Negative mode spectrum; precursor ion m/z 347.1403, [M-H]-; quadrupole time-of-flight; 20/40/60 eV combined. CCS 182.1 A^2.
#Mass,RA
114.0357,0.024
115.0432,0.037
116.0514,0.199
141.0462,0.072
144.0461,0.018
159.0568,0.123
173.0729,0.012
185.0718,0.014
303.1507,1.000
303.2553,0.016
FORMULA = C21H20N2O3
SMILES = O=C(c1cccc2cc[nH]c12)N1CCC(C(=O)O)(c2ccccc2)CC1
NAME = 1-(1H-indole-7-carbonyl)-4-phenylpiperidine-4-carboxylic acid
